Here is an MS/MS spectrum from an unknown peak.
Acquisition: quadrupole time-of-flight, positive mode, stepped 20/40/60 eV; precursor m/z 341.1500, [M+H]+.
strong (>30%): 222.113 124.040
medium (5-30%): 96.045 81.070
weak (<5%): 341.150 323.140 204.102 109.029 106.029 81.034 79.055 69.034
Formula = C19H20N2O4
Smiles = N#Cc1cccc(OCc2ccoc2C(=O)NC2CCC(O)CC2)c1
